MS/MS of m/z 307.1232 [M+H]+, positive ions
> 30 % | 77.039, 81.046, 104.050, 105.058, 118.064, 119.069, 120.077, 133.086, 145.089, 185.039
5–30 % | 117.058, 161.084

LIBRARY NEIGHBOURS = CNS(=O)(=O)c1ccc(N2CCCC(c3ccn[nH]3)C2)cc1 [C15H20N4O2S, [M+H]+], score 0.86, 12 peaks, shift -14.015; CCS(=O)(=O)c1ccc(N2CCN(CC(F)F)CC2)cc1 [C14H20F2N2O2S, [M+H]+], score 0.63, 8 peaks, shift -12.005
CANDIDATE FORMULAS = C9H13F3N8O (-1.7 ppm), C12H23N2O3PS (-2.5 ppm), C14H18N4O2S (+2.9 ppm), C11H22ClF3N2S (+4.9 ppm); 43 CHNOPSFCl formulas within 10 ppm
FORMULA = C14H18N4O2S
DIAGNOSTIC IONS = 77.039 = phenyl
GROUPS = aniline nitrogen, sulfonamide, benzene ring, piperidine, pyrazole
SMILES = NS(=O)(=O)c1ccc(N2CCCC(c3ccn[nH]3)C2)cc1
INSTRUMENT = Bruker timsTOF Pro 2
COLLISION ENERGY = 60 eV
CCS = 174.3
